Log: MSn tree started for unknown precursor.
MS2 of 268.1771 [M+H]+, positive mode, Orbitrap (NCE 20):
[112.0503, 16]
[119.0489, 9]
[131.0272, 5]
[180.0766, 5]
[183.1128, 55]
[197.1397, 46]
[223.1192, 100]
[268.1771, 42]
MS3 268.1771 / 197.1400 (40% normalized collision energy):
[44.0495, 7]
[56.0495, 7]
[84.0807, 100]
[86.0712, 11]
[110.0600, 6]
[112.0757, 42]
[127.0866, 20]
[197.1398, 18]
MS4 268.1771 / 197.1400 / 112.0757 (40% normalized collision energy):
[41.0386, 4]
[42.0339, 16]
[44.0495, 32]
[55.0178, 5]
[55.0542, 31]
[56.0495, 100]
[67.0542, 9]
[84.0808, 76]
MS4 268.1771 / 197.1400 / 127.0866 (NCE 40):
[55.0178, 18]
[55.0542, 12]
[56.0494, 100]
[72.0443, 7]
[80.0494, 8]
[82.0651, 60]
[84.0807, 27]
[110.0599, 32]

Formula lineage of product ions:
C12H22N5O2+, minus C3H5NO gives C9H17N4O+, minus C3H7N3 gives C6H10NO+
C12H22N5O2+, minus C3H5NO gives C9H17N4O+, minus C3H6N2 gives C6H11N2O+
1. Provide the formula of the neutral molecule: C12H21N5O2
2. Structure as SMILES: CCNC(=O)N1CCCC(c2nc(N(C)C)no2)C1
